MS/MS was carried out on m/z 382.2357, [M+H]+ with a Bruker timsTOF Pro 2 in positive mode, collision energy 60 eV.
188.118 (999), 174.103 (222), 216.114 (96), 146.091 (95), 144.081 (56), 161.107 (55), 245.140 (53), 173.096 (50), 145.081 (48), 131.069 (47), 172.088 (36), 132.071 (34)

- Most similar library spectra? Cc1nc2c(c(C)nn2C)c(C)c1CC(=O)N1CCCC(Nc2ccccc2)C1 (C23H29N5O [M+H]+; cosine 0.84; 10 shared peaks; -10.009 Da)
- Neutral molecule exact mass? 381.2277
- Elemental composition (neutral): C20H27N7O
- Main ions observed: 216.114 C12H14N3O+; 188.118 C11H14N3+; 174.103 C10H12N3+
- Degrees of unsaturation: 11
- Deduced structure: Cc1nc2c(c(C)nn2C)c(C)c1CC(=O)N1CCCC(Cn2ccnn2)C1
